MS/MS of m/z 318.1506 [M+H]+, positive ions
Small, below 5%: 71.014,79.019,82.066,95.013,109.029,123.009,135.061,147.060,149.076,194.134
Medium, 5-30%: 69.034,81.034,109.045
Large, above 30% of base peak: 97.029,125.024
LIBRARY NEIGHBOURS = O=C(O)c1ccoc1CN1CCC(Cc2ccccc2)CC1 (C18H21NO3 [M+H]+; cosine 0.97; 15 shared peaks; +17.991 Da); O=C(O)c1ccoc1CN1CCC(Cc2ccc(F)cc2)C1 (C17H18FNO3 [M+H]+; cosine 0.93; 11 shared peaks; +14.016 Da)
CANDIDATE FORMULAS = C18H20FNO3 (+1.9 ppm), C13H24ClN5S (-2.4 ppm), C16H19F4NO (+9.6 ppm); 37 CHNOPSFCl formulas within 10 ppm
FORMULA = C18H20FNO3
PRECURSOR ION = C18H21FNO3+
FRAGMENTS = 125.024 C6H5O3+, 123.009 C6H3O3+, 109.045 C7H6F+, 109.029 C6H5O2+, 97.029 C5H5O2+, 82.066 C5H8N+, 69.034 C4H5O+
SMILES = O=C(O)c1ccoc1CN1CCC(Cc2cccc(F)c2)CC1
INSTRUMENT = Bruker timsTOF Pro 2
COLLISION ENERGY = 60 eV
CCS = 176.4
